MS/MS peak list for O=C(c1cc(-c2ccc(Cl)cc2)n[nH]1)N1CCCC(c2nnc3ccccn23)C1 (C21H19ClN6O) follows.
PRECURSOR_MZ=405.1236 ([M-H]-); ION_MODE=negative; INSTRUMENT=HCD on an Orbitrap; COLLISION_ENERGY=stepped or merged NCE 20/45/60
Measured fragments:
strong (>30%): 177.0224 405.1233
medium (5-30%): 41.9983 220.0283
weak (<5%): 40.0190 135.9958 172.0881 232.0284
